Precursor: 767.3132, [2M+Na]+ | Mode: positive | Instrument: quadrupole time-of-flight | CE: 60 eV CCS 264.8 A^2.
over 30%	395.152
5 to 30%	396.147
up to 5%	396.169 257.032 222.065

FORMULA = C19H24N4O2S
PRECURSOR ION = C38H48N8NaO4S2+
SMILES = C=C(CC)CN(CC(=O)NC)C(=O)c1cccc(-n2ccnc2SC)c1
